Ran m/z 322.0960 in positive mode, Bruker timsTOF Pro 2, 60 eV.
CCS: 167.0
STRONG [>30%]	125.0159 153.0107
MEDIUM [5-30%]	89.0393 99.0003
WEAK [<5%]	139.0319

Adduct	[M+H]+
Neutral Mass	321.0880
Fragments	153.0107 C8H6ClO+, 125.0159 C7H6Cl+, 89.0393 C7H5+
Diagnostic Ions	125.0159 = chlorobenzyl
Formula	C15H16ClN3O3
Rdbe	9
Smiles	Cc1ccc(C(=O)NC2COCC2Oc2cn[nH]c2)c(Cl)c1
